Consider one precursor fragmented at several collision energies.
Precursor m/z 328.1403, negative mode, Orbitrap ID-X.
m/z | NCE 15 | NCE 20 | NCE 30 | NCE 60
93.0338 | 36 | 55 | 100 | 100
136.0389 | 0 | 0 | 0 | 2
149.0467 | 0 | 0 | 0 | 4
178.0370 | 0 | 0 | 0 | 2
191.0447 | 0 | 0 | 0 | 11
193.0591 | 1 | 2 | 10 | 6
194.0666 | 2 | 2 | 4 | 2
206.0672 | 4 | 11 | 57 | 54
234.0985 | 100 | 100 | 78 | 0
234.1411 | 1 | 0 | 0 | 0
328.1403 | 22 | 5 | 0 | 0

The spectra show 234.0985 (C10H12N5O2-) as the strongest signal at low energy, with 93.0338 (C6H5O-) taking its place at high energy.
{"adduct": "[M-H]-", "formula": "C16H19N5O3", "smiles": "Cn1c(=O)c2c(nc(N)n2CCCOc2ccccc2)n(C)c1=O"}
